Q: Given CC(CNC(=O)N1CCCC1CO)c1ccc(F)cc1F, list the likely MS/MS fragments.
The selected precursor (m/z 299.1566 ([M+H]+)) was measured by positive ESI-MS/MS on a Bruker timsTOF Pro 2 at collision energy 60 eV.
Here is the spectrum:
# major (> 30 %)
127.0359 [C7H5F2+] / 84.0812 [C5H10N+]
# moderate (5–30 %)
102.0918 [C5H12NO+]
# minor (≤ 5 %)
101.0202 / 82.0653 [C5H8N+] / 107.0300
